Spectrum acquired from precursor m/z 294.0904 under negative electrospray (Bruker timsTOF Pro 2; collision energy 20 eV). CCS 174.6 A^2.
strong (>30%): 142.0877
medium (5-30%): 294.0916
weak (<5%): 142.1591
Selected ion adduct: [M-H]-. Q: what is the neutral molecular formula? C15H18ClNO3. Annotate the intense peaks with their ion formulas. 142.0877 C7H12NO2-. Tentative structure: O=C(Cc1ccc(Cl)cc1)NC1(C(=O)O)CCCCC1.
